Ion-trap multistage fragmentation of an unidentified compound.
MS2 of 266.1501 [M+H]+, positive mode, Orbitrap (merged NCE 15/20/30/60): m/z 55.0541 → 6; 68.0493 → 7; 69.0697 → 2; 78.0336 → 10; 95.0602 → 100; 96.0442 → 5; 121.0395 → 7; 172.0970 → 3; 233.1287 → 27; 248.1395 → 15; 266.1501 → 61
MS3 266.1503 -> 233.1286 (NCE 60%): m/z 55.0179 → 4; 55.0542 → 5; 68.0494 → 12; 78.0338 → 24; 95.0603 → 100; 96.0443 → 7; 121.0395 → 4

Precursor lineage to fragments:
C13H20N3O3+ -(H3NO)-> C13H17N2O2+
Question: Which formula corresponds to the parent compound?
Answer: C13H19N3O3
Question: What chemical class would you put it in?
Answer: Pyridines and derivatives
Question: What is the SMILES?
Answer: c1ccncc1NC(=O)CCCCCCC(=O)NO
Question: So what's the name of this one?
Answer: pyroxamide
